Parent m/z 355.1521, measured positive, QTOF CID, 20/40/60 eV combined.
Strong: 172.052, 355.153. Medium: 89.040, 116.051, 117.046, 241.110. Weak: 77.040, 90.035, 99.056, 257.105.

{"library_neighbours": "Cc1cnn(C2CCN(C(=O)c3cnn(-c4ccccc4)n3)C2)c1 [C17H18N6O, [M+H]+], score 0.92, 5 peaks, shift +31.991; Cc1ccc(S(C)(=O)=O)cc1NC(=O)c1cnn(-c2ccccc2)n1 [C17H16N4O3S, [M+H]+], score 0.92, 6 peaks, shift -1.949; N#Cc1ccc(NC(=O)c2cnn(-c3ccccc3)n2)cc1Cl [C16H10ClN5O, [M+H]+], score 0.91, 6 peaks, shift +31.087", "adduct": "[M+H]+", "candidate_formulas": "C17H18N6O3 (+2.2 ppm), C17H21ClF2N4 (+7.2 ppm), C19H27ClO2S (+7.9 ppm), C7H19ClF4N10 (+8.3 ppm), C11H23ClN6O5 (+8.4 ppm); 72 CHNOPSFCl formulas within 10 ppm", "formula": "C17H18N6O3", "fragments": "241.110 C13H13N4O+, 172.052 C9H6N3O+, 117.046 C7H5N2+", "smiles": "O=C(c1cnn(-c2ccccc2)n1)N1CC(O)C(Oc2cnn(C)c2)C1"}
